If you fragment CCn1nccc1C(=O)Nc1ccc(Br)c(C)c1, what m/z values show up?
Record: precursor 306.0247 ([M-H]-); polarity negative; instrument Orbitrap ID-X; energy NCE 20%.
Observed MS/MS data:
67.0295 109
78.9183 23
209.9551 45
277.9925 51
306.0237 999
